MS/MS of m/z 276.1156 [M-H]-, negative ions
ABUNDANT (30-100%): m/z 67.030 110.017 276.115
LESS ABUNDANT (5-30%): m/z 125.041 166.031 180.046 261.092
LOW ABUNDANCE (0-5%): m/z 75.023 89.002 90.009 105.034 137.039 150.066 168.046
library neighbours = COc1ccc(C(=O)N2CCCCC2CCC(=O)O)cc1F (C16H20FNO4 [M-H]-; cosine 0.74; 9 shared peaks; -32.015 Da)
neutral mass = 277.1227
candidate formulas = C14H16FN3O2 (+0.8 ppm), C11H20ClF4N (+3.0 ppm), C12H21FNO3P (-5.2 ppm), C9H16F5N3O (+5.5 ppm), C7H13F2N9O (+6.4 ppm); 18 CHNOPSFCl formulas within 10 ppm
formula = C14H16FN3O2
fragments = 261.092 C13H12FN3O2-, 180.046 C9H7FNO2-, 166.031 C8H5FNO2-, 125.041 C7H6FO-, 105.034 C7H5O-, 67.030 C3H3N2-
smiles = c1cc(C(=O)NCCCn2ccnc2)cc(F)c1OC
name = 3-fluoro-N-[3-(1H-imidazol-1-yl)propyl]-4-methoxybenzamide
instrument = Bruker timsTOF Pro 2
collision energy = 20/40/60 eV combined
ccs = 168.0
